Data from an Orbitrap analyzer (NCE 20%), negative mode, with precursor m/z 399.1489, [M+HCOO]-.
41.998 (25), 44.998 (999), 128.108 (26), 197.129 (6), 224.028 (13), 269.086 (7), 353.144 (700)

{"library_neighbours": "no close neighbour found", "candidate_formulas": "C17H24FN2O3P (-0.5 ppm), C18H24ClFN2O2 (-1.0 ppm), C12H27N4O4PS (+4.6 ppm); 33 CHNOPSFCl formulas within 5 ppm", "formula": "C18H24ClFN2O2", "neutral_losses": "CH2O2 (formic acid from the adduct) to 353.144", "smiles": "CN(CC1(O)CCCC1)C(=O)NC1CC(c2ccc(F)c(Cl)c2)C1"}
